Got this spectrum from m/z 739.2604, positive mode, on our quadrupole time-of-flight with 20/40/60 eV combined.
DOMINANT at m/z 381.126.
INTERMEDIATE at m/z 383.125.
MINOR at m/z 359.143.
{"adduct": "[2M+Na]+", "formula": "C19H22N2O3S"}
